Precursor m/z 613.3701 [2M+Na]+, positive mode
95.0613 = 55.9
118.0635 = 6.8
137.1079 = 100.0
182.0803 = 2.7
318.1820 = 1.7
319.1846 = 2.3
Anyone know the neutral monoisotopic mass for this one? 295.1896. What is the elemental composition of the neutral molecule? C15H25N3O3. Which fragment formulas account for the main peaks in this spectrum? 137.1079 C8H13N2+; 118.0635 C6H9NNa+; 95.0613 C5H7N2+. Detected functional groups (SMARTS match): carboxylic acid, methoxy, tertiary amine, pyrrolidine, pyrazole. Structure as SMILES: COCC1(C(=O)O)CCCN1Cc1cn(C(C)C)nc1C. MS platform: Bruker timsTOF Pro 2. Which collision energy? 60 eV. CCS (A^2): 267.5.
